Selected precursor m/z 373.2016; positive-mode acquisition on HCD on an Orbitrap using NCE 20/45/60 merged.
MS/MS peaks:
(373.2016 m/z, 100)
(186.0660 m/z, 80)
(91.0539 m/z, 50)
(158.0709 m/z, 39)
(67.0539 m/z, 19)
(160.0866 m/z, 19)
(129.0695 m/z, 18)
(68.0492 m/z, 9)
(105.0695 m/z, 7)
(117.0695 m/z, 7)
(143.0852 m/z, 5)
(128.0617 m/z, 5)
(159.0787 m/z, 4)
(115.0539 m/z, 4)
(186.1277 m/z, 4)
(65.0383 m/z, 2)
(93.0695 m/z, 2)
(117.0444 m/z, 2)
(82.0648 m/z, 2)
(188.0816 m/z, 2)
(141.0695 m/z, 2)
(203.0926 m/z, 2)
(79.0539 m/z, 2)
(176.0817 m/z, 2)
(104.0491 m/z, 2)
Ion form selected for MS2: [M+H]+
What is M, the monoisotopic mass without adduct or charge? 372.1950
Which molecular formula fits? C23H24N4O
State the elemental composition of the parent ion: C23H25N4O+
Note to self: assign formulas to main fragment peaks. 186.0660 C10H8N3O+, 160.0866 C9H10N3+, 158.0709 C9H8N3+, 91.0539 C7H7+, 67.0539 C5H7+
What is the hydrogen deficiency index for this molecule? 14
SMILES: C12CCC(CC(c3ccccc3)C1)N2C(=O)c1ccc(-c2n[nH]c(C)n2)cc1
Name: (1R,3R,5S)-8-[4-(5-methyl-4H-1,2,4-triazol-3-yl)benzoyl]-3-phenyl-8-azabicyclo[3.2.1]octane
